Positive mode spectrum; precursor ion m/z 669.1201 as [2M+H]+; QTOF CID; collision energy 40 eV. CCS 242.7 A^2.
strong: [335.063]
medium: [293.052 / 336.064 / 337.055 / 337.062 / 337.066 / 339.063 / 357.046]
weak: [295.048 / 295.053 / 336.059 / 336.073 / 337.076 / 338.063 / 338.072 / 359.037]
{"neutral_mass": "334.0554", "formula": "C13H16ClFN2O3S"}
